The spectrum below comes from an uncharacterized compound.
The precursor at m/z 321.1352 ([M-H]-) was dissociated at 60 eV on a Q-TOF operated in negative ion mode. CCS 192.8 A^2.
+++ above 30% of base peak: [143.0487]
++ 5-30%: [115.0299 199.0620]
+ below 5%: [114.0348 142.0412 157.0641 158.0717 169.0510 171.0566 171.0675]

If [M-H]- is correct, the neutral compound is 321.1352 + 1.0073 = 322.1425 Da.
37 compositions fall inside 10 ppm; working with C18H18N4O2 (-1.6 ppm; RDBE 12).
Can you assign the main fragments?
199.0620 C10H7N4O-, loss of C8H10O
114.0348 C8H4N-, loss of C10H13N3O2
Bond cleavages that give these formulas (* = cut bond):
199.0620 *N(C)C(=O)c1ccc(-c2ncn[nH]2)cc1
The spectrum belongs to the C18H18N4O2 compound c1(OC)cccc(CN(C)C(=O)c2ccc(-c3ncn[nH]3)cc2)c1.
